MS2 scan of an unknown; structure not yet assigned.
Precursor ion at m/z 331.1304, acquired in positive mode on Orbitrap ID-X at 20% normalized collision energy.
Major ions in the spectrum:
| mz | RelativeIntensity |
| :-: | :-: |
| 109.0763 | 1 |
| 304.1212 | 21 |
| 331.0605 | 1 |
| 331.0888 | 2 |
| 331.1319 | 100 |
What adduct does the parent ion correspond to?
[M+H]+
Which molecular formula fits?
C18H14N6O
What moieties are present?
amide; benzene ring; imidazole
Elucidated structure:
O=C(Nc1ccc(-n2ccnc2)cc1)c1ccc(-n2cnnc2)cc1
